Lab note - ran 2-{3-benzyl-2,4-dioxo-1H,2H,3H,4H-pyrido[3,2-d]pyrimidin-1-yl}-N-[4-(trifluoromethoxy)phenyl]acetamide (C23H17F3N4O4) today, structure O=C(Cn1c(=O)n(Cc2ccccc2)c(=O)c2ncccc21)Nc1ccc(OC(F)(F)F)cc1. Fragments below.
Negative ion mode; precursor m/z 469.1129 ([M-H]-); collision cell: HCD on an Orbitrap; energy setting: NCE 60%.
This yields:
84.990=22 CF3O- | 119.024=23 | 133.040=11 | 157.028=7
176.032=8 | 201.017=62 C9H4F3O2- | 237.066=6 | 252.077=100 C14H10N3O2-
255.077=6 | 292.072=12 C16H10N3O3-
